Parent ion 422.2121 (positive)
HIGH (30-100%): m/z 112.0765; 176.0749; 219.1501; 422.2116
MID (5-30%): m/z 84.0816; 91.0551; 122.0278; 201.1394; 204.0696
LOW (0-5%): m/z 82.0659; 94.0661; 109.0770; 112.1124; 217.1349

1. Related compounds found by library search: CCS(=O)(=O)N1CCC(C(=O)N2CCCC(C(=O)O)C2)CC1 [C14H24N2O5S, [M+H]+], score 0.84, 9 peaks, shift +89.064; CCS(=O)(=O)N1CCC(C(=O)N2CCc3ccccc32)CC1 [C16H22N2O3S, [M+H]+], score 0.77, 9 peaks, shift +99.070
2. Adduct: [M+H]+
3. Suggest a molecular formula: C21H31N3O4S
4. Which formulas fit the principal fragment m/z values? 219.1501 C13H19N2O+, 176.0749 C7H14NO2S+, 112.0765 C6H10NO+
5. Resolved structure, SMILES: CCS(=O)(=O)N1CCC(C(=O)N2CCC(C(=O)NCc3ccccc3)CC2)CC1
6. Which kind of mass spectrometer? Bruker timsTOF Pro 2
7. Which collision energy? stepped 20/40/60 eV
8. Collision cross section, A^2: 197.6
